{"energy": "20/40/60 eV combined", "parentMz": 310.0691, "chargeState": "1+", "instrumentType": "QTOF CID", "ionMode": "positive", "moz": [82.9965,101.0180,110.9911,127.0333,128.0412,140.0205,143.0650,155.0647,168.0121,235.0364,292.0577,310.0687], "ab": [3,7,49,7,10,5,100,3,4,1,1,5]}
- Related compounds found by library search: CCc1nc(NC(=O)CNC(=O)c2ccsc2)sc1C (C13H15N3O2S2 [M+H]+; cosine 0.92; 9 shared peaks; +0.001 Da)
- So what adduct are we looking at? [M+H]+
- Write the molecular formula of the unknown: C13H15N3O2S2
- Neutral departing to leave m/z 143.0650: C7H5NO2S
- rdbe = 8
- Which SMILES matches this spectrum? CC(C)c1cnc(NC(=O)CNC(=O)c2ccsc2)s1
- Proposed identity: N-[5-(propan-2-yl)-1,3-thiazol-2-yl]-2-[(thiophen-3-yl)formamido]acetamide
